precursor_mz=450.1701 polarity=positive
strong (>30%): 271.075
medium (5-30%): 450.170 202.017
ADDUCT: [M+H]+
FORMULA: C21H27N3O6S
FRAGMENTS: 271.075 C11H15N2O4S+; 202.017 C7H8NO4S+
SMILES: c1(S(=O)(=O)N2CCCC2C(=O)N(C)c2ccc(OCC)cc2)cc(C(=O)OC)n(C)c1
NAME: METHYL 4-({2-[(4-ETHOXYPHENYL)(METHYL)CARBAMOYL]PYRROLIDIN-1-YL}SULFONYL)-1-METHYL-1H-PYRROLE-2-CARBOXYLATE
INSTRUMENT: Orbitrap ID-X
COLLISION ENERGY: NCE 20
